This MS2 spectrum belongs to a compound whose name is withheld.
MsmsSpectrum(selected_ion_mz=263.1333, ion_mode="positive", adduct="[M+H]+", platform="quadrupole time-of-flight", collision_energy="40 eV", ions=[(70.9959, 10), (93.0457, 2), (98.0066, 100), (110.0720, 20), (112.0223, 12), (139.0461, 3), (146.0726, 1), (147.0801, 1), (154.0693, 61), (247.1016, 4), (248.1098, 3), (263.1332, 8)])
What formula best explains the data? C13H18N4S. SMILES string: Cc1nccc(NCc2csc(C(C)(C)C)n2)n1. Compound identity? N-[(2-tert-butyl-1,3-thiazol-4-yl)methyl]-2-methylpyrimidin-4-amine.
